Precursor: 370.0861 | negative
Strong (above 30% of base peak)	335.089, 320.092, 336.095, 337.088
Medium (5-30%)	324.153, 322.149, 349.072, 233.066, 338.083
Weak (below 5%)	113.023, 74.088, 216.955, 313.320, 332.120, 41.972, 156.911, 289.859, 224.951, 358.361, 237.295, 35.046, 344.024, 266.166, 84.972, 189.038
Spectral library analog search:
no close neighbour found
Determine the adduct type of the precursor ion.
[M-H]-
Formulas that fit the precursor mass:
C13H24Cl2N3O3P (+0.4 ppm), C15H16ClF2N5O2 (-7.2 ppm), C20H15F2NO4 (-9.5 ppm); 127 CHNOPSFCl formulas within 10 ppm
Based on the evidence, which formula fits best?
C15H16ClF2N5O2
What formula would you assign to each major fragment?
338.083 C14H14ClFN5O2-; 320.092 C14H15ClN5O2-; 233.066 C10H12ClF2N2-
Which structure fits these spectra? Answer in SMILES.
Cc1nnc2n1CC(C(=O)NCc1c(Cl)cccc1OC(F)F)NC2
MS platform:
Bruker timsTOF Pro 2
Which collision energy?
stepped 20/40/60 eV
Collision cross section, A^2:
186.6
